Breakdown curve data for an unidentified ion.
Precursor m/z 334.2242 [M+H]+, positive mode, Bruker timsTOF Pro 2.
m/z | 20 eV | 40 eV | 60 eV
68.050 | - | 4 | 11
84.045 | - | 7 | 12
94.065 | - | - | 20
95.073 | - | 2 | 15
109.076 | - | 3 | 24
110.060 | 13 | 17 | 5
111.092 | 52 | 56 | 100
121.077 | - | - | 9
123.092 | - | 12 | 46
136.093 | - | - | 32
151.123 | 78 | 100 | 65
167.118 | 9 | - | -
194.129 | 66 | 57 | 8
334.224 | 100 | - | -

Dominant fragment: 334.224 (C17H28N5O2+) at low energy, 111.092 (C6H11N2+) at high energy.
1. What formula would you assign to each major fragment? 194.129 C10H16N3O+, 151.123 C9H15N2+, 123.092 C7H11N2+, 111.092 C6H11N2+, 110.060 C6H8NO+, 109.076 C6H9N2+, 94.065 C6H8N+, 84.045 C4H6NO+
2. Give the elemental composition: C17H27N5O2
3. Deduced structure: CCC(NC(=O)N(C)Cc1c(C)noc1C)c1c(C)nn(C)c1C
